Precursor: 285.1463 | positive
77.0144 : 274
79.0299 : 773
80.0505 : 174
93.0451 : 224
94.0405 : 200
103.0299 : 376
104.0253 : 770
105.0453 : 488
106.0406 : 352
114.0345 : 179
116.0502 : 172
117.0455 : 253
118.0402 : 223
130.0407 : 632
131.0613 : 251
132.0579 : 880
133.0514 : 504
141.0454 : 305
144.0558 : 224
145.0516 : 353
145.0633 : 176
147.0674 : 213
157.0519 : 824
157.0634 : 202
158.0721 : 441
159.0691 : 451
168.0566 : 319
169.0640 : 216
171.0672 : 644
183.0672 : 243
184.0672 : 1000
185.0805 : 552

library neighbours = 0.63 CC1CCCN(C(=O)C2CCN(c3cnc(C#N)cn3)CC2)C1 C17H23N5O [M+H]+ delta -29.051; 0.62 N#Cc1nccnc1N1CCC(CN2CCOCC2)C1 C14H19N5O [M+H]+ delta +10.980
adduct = [M+H]+
neutral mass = 284.1386
formula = C14H16N6O
fragments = 171.0672 C9H7N4+, 157.0519 C8H5N4+, 133.0514 C6H5N4+, 132.0579 C7H6N3+, 130.0407 C7H4N3+, 105.0453 C6H5N2+, 104.0253 C5H2N3+, 79.0299 C4H3N2+
name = 3-[3-(5-ethyl-1,2,4-oxadiazol-3-yl)piperidin-1-yl]pyrazine-2-carbonitrile
smiles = c1(CC)nc(C2CCCN(c3nccnc3C#N)C2)no1
instrument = Bruker timsTOF Pro 2
collision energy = 60 eV
ccs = 162.9
